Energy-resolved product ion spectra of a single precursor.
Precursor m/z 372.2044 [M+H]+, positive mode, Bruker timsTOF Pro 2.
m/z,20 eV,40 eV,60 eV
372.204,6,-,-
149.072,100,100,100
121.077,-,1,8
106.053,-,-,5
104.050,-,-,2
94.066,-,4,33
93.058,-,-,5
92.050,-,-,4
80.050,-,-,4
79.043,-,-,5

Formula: C19H25N5O3
Smiles: CN(C)c1ccc(C(=O)N2CCCCC2c2nnc(C3CCCO3)o2)cn1
